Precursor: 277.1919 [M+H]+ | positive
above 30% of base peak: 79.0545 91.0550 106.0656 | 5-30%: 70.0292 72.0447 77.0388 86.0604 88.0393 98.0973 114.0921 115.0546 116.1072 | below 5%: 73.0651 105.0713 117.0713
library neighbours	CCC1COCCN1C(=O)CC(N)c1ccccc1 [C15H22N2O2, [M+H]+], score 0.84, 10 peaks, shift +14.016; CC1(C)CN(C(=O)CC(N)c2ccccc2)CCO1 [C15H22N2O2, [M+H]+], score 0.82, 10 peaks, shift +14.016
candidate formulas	C16H24N2O2 (+3.1 ppm), C11H25ClN6 (+6.2 ppm), C9H21FN8O (+8.6 ppm); 8 CHNOPSFCl formulas within 10 ppm
formula	C16H24N2O2
fragments	106.0656 C7H8N+; 91.0550 C7H7+; 79.0545 C6H7+; 77.0388 C6H5+; 70.0292 C3H4NO+
diagnostic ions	91.0550 = benzyl/tropylium, 77.0388 = phenyl
smiles	CC1OCCN(C(=O)C(C)C(N)c2ccccc2)C1C
instrument	Bruker timsTOF Pro 2
collision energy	60 eV
ccs	163.8
